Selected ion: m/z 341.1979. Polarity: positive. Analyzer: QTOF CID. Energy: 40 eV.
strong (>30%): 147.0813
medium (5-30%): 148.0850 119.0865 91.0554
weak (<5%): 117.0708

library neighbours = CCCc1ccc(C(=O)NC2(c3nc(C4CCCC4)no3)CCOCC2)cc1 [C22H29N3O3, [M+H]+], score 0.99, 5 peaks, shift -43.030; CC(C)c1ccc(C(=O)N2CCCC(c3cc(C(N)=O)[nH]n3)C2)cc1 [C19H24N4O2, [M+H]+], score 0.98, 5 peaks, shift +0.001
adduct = [M+H]+
neutral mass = 340.1899
formula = C19H24N4O2
precursor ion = C19H25N4O2+
smiles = CCCc1ccc(C(=O)N2CCCC(c3cc(C(N)=O)[nH]n3)C2)cc1
